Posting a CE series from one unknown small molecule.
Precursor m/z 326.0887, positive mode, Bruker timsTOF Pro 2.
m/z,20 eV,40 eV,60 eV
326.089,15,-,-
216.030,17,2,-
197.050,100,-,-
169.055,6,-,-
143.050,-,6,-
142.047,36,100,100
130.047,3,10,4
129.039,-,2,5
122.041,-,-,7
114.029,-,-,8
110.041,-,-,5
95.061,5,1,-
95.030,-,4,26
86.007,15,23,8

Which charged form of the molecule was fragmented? [M+H]+
Which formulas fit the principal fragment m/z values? 142.047 C7H6F2N+, 130.047 C6H6F2N+
Chemical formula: C13H13F2N5OS
Deduced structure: O=C(CSCc1nnnn1C1CC1)Nc1ccc(F)cc1F
